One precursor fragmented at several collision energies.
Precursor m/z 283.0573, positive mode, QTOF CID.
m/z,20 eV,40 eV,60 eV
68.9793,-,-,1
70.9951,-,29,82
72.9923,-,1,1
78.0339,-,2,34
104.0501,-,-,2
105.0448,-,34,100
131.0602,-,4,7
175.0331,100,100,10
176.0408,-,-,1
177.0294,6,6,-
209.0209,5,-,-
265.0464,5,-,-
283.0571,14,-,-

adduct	[M+H]+
fragments	175.0331 C9H7N2S+; 78.0339 C5H4N+; 70.9951 C3H3S+
formula	C12H14N2O2S2
smiles	OCC(O)CSCc1csc(-c2ccccn2)n1
